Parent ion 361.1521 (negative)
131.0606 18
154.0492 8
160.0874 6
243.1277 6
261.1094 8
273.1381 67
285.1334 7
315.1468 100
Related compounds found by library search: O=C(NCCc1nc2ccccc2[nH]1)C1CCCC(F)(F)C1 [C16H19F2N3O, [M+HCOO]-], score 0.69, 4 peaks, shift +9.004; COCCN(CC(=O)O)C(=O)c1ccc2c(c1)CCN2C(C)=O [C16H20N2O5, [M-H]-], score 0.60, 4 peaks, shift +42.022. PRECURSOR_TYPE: [M+HCOO]-. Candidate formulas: C16H20N4O3 (+1.1 ppm), C13H21FN4O4 (-2.5 ppm), C8H25ClN8OS (-6.8 ppm), C16H20F4N2 (-7.5 ppm), C13H24N4O3S (-9.5 ppm); 37 CHNOPSFCl formulas within 10 ppm. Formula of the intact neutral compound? C16H20N4O3. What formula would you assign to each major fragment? 315.1468 C16H19N4O3-; 285.1334 C15H17N4O2-; 273.1381 C14H17N4O2-; 160.0874 C9H10N3-; 154.0492 C7H8NO3-; 131.0606 C8H7N2-. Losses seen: CH2O2 (formic acid from the adduct) to 315.1468. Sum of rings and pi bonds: 9. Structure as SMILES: CC(=O)N1CCOCC1C(=O)NCc1cn2c(C)cccc2n1. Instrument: Bruker timsTOF Pro 2. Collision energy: stepped 20/40/60 eV. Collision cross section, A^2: 185.4.
